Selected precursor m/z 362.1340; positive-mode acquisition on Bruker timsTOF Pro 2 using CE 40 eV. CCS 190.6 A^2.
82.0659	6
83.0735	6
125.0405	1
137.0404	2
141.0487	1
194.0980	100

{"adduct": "[M+H]+", "neutral_mass": "361.1260", "formula": "C18H20FN3O2S", "smiles": "O=C(CN1CCC(Oc2cccc(F)c2)C1)Nc1nc2c(s1)CCC2"}
